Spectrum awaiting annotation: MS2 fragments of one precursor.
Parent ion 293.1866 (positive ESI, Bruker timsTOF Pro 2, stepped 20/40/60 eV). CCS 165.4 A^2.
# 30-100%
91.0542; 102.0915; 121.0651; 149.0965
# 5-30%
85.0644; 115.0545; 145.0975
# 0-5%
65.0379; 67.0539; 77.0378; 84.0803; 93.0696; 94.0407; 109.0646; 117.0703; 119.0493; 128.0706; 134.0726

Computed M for [M+H]+: 293.1866 - 1.0073 = 292.1793
Of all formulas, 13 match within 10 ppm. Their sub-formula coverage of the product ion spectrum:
C13H25FN2O4 -1.8 ppm, 24%
C16H24N2O3 +2.2 ppm, 90%
C10H25N6O2P +5.7 ppm, 25%
C9H21FN8O2 +7.4 ppm, 53%
C16H24N2O3 explains the most fragment signal, so it is taken as the formula (+2.2 ppm, 6 rings plus double bonds).
The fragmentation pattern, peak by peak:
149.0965 C10H13O+, loss of C6H12N2O2
145.0975 C6H13N2O2+, loss of C10H12O
115.0545 C9H7+, loss of C7H18N2O3
109.0646 C7H9O+, loss of C9H16N2O2
102.0915 C5H12NO+, loss of C11H13NO2
91.0542 C7H7+, loss of C9H18N2O3
85.0644 C5H9O+, loss of C11H16N2O2
84.0803 C5H10N+, loss of C11H15NO3
77.0378 C6H5+, loss of C10H20N2O3; phenyl
Candidate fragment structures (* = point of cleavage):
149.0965 *C(C)(C)c1ccccc1OC
145.0975 *NC(=O)NCC1CCCO1
115.0545 *c1ccccc1C(*)(C)C
109.0646 *c1ccccc1OC
Pretty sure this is COc1ccccc1C(C)(C)NC(=O)NCC1CCCO1 - formula checks out as C16H24N2O3.
